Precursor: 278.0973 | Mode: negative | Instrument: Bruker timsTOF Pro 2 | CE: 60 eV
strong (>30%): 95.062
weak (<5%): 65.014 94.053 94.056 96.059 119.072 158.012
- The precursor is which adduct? [M-H]-
- Which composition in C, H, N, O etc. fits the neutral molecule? C13H17N3O2S
- Identify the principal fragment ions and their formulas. 95.062 C5H7N2-
- functional_groups: aniline nitrogen, sulfonamide, benzene ring, pyrazole
- Output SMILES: Cc1ccc(NS(=O)(=O)c2c(C)n[nH]c2C)cc1C
